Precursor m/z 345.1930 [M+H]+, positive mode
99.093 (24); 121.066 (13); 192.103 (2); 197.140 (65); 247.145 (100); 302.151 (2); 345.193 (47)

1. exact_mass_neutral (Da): 344.1848
2. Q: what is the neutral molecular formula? C18H24N4O3
3. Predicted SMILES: CCc1nc(CN2CCN(C(=O)Cc3ccccc3OC)CC2)no1
4. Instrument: Bruker timsTOF Pro 2
5. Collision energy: 20 eV
6. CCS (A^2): 186.2
